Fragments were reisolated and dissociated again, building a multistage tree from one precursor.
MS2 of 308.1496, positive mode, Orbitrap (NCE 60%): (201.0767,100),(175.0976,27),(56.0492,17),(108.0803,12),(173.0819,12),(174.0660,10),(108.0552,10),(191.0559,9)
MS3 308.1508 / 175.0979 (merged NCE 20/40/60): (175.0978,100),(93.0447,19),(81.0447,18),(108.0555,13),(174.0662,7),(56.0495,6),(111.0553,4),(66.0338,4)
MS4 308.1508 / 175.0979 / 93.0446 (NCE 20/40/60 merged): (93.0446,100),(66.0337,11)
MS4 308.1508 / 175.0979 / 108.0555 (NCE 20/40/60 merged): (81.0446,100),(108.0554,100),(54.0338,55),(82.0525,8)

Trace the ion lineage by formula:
C17H18N5O+, minus C8H7NO gives C9H11N4+
ADDUCT: [M+H]+
FORMULA: C17H17N5O
NAME: 3-{2-CYCLOPROPYL-[1,2,4]TRIAZOLO[1,5-A]PYRIDIN-8-YL}-1-(4-METHYLPHENYL)UREA
SMILES: n1c(C2CC2)nc2c(NC(=O)Nc3ccc(C)cc3)cccn12
